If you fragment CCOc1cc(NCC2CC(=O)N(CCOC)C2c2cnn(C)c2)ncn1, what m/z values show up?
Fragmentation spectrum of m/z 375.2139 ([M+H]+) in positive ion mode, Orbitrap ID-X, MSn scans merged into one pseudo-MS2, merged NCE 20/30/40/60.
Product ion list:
204.1131 100 C11H14N3O+
124.0504 75 C5H6N3O+
133.0759 56 C8H9N2+
121.0759 49 C7H9N2+
152.0817 40 C7H10N3O+
224.1394 37 C11H18N3O2+
154.0861 29 C8H12NO2+
59.0491 27 C3H7O+
142.0863 22 C7H12NO2+
57.0447 21
94.0651 16 C6H8N+
110.0600 15 C6H8NO+
80.0494 11 C5H6N+
82.0650 10 C5H8N+
112.0757 10 C6H10NO+
65.0385 9
53.0386 9 C4H5+
95.0603 9 C5H7N2+
161.0709 9 C9H9N2O+
192.1130 8 C10H14N3O+
